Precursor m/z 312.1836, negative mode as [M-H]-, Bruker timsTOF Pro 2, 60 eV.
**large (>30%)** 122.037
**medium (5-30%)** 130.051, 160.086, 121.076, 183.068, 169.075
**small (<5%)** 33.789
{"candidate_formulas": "C17H23N5O (+2.0 ppm), C17H31NS2 (+3.5 ppm), C11H25F2N5O3 (-5.3 ppm); 17 CHNOPSFCl formulas within 10 ppm", "formula": "C17H23N5O", "fragments": "160.086 C9H10N3-, 130.051 C8H6N2-, 121.076 C7H9N2-", "smiles": "C1CCC(n2ncc(NC(=O)c3cc(C)nnc3CC)c2C)C1"}
